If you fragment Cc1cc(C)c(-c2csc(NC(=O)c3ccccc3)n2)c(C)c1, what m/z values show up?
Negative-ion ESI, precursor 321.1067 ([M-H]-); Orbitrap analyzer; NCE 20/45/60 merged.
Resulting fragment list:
41.998|0.02
145.040|0.63
201.049|0.03
216.072|0.11
321.105|1.00
